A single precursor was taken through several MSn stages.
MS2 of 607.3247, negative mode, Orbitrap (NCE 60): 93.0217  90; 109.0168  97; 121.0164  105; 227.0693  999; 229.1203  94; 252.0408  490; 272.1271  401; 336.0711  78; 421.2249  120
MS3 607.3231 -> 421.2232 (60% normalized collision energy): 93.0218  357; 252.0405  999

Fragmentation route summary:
C32H43N6O6- -(C8H14N2O3)-> C24H29N4O3-
1. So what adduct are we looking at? [M+HCOO]-
2. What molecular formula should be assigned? C31H42N6O4
3. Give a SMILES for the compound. CCN1C(C)(C)CC(Oc2ccc(C(=O)Nc3ccc(NC(=O)Nc4cc(C(C)(C)C)on4)cc3)nc2)CC1(C)C
